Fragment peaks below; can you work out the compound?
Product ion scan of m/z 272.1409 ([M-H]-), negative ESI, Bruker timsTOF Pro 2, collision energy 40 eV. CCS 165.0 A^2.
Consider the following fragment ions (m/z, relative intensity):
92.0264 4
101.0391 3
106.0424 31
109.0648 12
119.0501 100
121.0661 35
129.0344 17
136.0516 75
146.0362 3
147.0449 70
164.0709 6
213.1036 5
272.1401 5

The [M-H]- assignment implies a neutral mass of 272.1409 + 1.0073 = 273.1482 Da.
Entry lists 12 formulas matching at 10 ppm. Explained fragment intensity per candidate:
C8H19N9S -0.9 ppm, 86%
C15H19N3O2 +1.6 ppm, 100%
C13H24NO3P -4.4 ppm, 75%
C10H20ClN7 +4.8 ppm, 99%
C8H16FN9O +7.3 ppm, 99%
The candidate C15H19N3O2 wins on explained fragment intensity; error +1.6 ppm, RDBE 8.
Key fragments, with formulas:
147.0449 C9H7O2-, loss of C6H11N3
136.0516 C6H6N3O-, loss of C9H12O
121.0661 C8H9O-, loss of C7H9N3O
119.0501 C8H7O-, loss of C7H11N3O
106.0424 C5H4N3-, loss of C10H14O2
Cleaved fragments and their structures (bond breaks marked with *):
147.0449 *C(=O)CCc1cccc(O)c1
121.0661 *CCc1cccc(O)c1
119.0501 *CCc1cccc(O)c1
Compound: c1ccc(CCC(=O)Nc2cnn(C)c2CC)cc1O; Formula: C15H19N3O2
